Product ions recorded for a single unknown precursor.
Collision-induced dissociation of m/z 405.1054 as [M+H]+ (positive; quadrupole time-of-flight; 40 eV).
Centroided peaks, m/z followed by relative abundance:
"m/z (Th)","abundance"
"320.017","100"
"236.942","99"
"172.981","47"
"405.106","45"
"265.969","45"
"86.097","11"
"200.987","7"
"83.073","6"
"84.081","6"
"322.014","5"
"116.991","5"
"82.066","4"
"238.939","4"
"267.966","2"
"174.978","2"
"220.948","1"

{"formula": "C17H22ClFN2O4S", "smiles": "O=C(O)c1cc(S(=O)(=O)N2CCC(N3CCCCC3)CC2)cc(F)c1Cl"}
